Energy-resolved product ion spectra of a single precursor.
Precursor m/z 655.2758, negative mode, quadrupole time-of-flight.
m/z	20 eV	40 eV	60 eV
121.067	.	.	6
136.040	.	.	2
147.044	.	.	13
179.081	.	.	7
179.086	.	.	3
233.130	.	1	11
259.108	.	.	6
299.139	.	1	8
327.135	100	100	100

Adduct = [2M-H]-
Formula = C18H20N2O4
Smiles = Cc1ccc(CC(=O)N2CCN(C(=O)c3ccco3)CC2)cc1O
